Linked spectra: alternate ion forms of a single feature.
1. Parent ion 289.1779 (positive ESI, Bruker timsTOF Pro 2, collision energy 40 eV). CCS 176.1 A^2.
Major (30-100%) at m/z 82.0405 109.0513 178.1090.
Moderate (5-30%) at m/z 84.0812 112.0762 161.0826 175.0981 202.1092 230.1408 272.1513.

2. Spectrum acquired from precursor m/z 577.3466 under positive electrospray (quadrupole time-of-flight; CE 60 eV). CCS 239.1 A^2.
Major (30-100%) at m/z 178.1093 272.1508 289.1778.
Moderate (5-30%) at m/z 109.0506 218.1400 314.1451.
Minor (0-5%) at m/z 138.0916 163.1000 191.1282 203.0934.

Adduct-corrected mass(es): 288.1706 from 289.1779 as [M+H]+, 288.1697 from 577.3466 as [2M+H]+.
Question: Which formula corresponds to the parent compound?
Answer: C14H20N6O
Question: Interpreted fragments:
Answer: from the [M+H]+ precursor, 272.1513 C14H18N5O+; 230.1408 C12H16N5+; 178.1090 C8H12N5+; 175.0981 C9H11N4+; 112.0762 C6H10NO+
Question: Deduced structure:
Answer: c1cn2c(C(C)C)nnc2c(NC2CCC(=O)NC2C)n1
